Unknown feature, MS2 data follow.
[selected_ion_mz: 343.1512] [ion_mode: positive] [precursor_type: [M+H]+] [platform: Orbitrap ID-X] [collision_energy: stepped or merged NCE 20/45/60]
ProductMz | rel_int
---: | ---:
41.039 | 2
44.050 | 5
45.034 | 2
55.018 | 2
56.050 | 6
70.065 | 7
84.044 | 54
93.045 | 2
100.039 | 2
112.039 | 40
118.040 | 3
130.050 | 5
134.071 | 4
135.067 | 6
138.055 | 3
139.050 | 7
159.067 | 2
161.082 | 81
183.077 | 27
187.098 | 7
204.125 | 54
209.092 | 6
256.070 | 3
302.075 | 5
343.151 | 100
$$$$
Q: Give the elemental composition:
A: C16H18N6O3
Q: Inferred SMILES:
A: O=C(CN1C(=O)CCC1=O)N1CCN(c2ncnc3[nH]ccc23)CC1
